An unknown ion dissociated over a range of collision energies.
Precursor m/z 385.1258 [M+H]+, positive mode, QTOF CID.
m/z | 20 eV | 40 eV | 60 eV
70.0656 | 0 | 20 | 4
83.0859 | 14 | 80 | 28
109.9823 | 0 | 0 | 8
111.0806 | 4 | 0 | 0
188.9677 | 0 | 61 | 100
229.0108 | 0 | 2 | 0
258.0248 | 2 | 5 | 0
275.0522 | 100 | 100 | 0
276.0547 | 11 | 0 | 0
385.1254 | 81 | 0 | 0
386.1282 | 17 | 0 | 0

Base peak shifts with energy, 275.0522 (C10H15N2O3S2+) first, then 188.9677 (C6H5O3S2+) at the top of the ramp.
Fragments	275.0522 C10H15N2O3S2+, 188.9677 C6H5O3S2+, 83.0859 C6H11+, 70.0656 C4H8N+
Formula	C17H24N2O4S2
Smiles	CS(=O)(=O)c1cc(C(=O)NC2CCN(C(=O)C3CCCCC3)C2)cs1
